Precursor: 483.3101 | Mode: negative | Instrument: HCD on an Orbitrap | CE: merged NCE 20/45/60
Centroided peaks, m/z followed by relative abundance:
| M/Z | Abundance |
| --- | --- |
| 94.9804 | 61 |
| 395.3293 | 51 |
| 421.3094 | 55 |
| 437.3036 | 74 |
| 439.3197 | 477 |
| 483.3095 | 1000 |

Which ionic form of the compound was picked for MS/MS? [M-H]-
Major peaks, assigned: 439.3197 C29H43O3-, 437.3036 C29H41O3-, 421.3094 C29H41O2-, 395.3293 C28H43O-
What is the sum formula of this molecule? C30H44O5
Which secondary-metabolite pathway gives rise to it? Terpenoids / Triterpenoids / Lupane triterpenoids
What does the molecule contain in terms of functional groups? carboxylic acid; ketone; steroid-type tetracycle
SMILES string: O=C1CCC2(C)C(CCC3(C)C2CCC2C4C(C(=C)C)CCC4(C(=O)O)CCC23C(=O)O)C1(C)C
